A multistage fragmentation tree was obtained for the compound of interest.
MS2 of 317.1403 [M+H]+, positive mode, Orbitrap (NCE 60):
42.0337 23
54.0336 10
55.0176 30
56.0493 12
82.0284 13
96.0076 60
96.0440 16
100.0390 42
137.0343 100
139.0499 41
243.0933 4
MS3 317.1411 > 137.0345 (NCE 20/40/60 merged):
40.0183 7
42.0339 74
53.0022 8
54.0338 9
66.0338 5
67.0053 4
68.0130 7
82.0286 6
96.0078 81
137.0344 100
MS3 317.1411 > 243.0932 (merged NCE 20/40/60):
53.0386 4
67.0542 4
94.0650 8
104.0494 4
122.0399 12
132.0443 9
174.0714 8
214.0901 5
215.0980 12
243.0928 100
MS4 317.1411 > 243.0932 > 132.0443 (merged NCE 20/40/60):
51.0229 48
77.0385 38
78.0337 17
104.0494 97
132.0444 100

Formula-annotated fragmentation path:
C16H18FN4O2+ -(C10H13FN2)-> C6H5N2O2+
formula	C16H17FN4O2
smiles	COc1ncc(C(=O)N2CCN(c3ccccc3F)CC2)cn1
name	5-[4-(2-FLUOROPHENYL)PIPERAZINE-1-CARBONYL]-2-METHOXYPYRIMIDINE
